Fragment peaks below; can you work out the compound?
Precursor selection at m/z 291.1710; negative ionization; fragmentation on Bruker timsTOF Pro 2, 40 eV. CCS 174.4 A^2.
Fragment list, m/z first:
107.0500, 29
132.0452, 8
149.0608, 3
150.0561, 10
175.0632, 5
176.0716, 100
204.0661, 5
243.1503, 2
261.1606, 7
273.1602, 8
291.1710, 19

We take [M-H]-, so the intact neutral weighs 291.1710 + 1.0073 = 292.1783 Da.
At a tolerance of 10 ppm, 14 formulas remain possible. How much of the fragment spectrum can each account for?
C16H24N2O3 -1.4 ppm, 100%
C11H25ClN6O +1.5 ppm, 75%
C10H25N6O2P +2.1 ppm, 32%
C9H24N8OS -3.8 ppm, 91%
C9H21FN8O2 +3.9 ppm, 80%
Annotation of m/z 243.1503 as C15H19N2O- requires C16H24N2O3; C9H24N8OS cannot supply it.
On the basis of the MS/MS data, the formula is C16H24N2O3 (-1.4 ppm; 6 rings and double bonds).
Peak-by-peak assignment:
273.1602 C16H21N2O2-, loss of water (H2O)
176.0716 C10H10NO2-, loss of C6H13NO
150.0561 C8H8NO2-, loss of C8H15NO
132.0452 C8H6NO-, loss of C8H17NO2
107.0500 C7H7O-, loss of C9H16N2O2
Substructures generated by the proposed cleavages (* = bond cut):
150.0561 *NC(=O)c1cccc(C)c1O
132.0452 *NC(=O)c1cccc(C)c1*
107.0500 *c1cccc(C)c1O
Here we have 2-hydroxy-N-[1-hydroxy-3-(piperidin-1-yl)propan-2-yl]-3-methylbenzamide, C16H24N2O3, whose SMILES is Oc1c(C)cccc1C(=O)NC(CO)CN1CCCCC1.
